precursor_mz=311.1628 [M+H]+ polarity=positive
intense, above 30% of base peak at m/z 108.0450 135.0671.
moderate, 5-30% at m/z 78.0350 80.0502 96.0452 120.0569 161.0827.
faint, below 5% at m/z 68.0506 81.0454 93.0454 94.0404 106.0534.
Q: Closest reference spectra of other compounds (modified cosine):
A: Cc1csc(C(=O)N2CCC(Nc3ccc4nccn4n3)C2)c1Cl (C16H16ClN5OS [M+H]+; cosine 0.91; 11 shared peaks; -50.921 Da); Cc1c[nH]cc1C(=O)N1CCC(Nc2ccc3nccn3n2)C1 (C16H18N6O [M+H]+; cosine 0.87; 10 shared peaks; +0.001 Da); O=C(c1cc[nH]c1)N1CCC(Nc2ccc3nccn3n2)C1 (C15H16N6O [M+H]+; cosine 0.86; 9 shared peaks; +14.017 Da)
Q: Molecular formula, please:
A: C16H18N6O
Q: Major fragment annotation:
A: 135.0671 C6H7N4+; 120.0569 C6H6N3+; 108.0450 C6H6NO+; 80.0502 C5H6N+; 78.0350 C5H4N+
Q: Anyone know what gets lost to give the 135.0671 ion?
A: C10H12N2O
Q: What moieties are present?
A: amide, pyrrolidine, imidazole
Q: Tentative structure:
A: Cc1[nH]ccc1C(=O)N1CCC(Nc2ccc3nccn3n2)C1
Q: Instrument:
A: Bruker timsTOF Pro 2
Q: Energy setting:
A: 60 eV
Q: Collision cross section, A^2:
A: 179.1
